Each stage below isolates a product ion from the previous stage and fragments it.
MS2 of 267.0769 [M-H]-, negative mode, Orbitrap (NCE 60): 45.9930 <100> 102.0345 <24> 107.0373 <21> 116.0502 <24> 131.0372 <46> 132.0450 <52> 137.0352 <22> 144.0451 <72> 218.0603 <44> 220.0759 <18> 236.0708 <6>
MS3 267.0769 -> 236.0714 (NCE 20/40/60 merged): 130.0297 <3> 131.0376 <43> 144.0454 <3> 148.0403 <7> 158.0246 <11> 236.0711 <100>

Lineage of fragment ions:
C15H11N2O3- -(HNO)-> C15H10NO2-
Question: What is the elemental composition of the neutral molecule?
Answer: C15H12N2O3
Question: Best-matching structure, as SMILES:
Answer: c1([N+](=O)[O-])cccc(NC=CC(=O)c2ccccc2)c1
